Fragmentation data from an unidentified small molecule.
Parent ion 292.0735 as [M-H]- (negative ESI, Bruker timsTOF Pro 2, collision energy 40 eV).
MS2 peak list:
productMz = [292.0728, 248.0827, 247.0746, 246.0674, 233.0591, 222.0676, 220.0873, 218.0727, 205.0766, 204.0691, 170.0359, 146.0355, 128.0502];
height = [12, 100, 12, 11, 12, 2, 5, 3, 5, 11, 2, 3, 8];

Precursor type [M-H]-; M(neutral) = 292.0735 + 1.0073 = 293.0808 Da.
Mass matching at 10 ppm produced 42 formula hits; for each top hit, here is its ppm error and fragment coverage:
C9H16F4NO3P +1.3 ppm, 96%
C16H11N3O3 +2.5 ppm, 100%
C8H12F5N3O3 +3.1 ppm, 94%
C8H15N5O5S +4.7 ppm, 98%
C6H17F2N5O2S2 +5.5 ppm, 97%
Candidate C16H11N3O3 preferred (+2.5 ppm, RDBE 13); candidates such as C8H15N5O5S achieve the same coverage only with more heteroatom kinds.
Breaking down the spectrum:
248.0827 C15H10N3O-, loss of carbon dioxide (CO2)
247.0746 C15H9N3O-, loss of CHO2
246.0674 C15H8N3O-, loss of formic acid (or H2O + CO) (CH2O2)
220.0873 C14H10N3-, loss of C2O3
218.0727 C14H8N3-, loss of C2H2O3
Fragments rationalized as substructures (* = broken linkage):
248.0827 *c1ccc(C=Cc2nc3cnccc3c(=O)[nH]2)cc1
247.0746 *c1ccc(C=Cc2nc3cnccc3c(=O)[nH]2)cc1
246.0674 *c1ccc(C=Cc2nc3cnccc3c(=O)[nH]2)cc1
Result: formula C16H11N3O3, SMILES O=C(O)c1ccc(C=Cc2nc3cnccc3c(=O)[nH]2)cc1
